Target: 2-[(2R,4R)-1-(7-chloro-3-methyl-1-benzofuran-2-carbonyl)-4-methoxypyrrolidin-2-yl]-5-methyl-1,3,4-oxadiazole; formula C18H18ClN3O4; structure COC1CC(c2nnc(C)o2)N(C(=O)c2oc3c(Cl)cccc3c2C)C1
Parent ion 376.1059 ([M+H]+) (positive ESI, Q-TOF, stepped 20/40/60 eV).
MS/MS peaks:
+++ 30-100%: 193.006 292.074
++ 5-30%: 102.047 137.016 376.106
+ 0-5%: 101.039 165.011
Ion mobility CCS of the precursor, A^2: 185.3
